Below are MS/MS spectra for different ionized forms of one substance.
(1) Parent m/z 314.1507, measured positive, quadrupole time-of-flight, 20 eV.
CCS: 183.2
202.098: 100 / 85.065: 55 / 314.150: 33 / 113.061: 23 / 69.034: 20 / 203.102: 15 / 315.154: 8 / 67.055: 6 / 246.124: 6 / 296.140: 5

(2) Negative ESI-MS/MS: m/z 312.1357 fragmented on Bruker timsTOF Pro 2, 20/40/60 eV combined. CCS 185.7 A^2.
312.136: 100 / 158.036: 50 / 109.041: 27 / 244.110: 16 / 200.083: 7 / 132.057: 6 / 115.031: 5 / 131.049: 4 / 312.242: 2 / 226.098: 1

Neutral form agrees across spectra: 313.1434 from 314.1507 as [M+H]+, 313.1430 from 312.1357 as [M-H]-.
Formula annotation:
C17H19N3O3
Annotate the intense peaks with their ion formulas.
from the [M+H]+ precursor, 202.098 C11H12N3O+; 113.061 C6H9O2+; 85.065 C5H9O+; 69.034 C4H5O+; 67.055 C5H7+
Canonical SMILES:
n1c(-c2cccc(NC(=O)C3CCOCC3)c2)noc1C1CC1
